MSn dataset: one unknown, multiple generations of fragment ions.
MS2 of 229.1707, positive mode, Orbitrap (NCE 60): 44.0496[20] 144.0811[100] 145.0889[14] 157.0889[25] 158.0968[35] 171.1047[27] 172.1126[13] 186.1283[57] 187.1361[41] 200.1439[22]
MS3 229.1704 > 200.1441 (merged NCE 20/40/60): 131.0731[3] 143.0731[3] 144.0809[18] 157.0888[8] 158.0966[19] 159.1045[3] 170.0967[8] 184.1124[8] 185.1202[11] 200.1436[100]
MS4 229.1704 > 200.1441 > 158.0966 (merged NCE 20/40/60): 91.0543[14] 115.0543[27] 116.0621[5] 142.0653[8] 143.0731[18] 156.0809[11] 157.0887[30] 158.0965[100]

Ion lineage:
C15H21N2+ -(CH3N)-> C14H18N+ -(C3H6)-> C11H12N+
adduct	[M+H]+
formula	C15H20N2
smiles	c1cc2c3c(c1)C1CCCC1CN3CCNC2
name	Vabicaserin
